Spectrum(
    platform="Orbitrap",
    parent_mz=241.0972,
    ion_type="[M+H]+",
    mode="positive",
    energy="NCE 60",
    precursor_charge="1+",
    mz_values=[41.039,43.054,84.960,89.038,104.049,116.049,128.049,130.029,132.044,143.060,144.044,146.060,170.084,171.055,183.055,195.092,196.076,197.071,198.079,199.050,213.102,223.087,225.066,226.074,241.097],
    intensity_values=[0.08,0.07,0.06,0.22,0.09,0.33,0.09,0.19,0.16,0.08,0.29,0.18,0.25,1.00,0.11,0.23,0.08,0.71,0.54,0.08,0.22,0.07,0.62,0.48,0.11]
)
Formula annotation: C14H12N2O2
In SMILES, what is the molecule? CC(C)c1nc2c([nH]1)C(=O)C(=O)c1ccccc1-2
